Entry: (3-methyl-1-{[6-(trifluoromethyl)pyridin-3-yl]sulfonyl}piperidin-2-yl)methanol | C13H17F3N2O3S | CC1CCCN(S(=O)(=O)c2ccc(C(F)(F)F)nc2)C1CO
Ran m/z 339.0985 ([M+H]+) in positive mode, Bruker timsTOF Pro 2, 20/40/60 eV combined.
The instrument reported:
strong (>30%): 128.1077 339.0986
medium (5-30%): 101.0208 110.0969 128.0315 146.0223 147.0300 321.0882
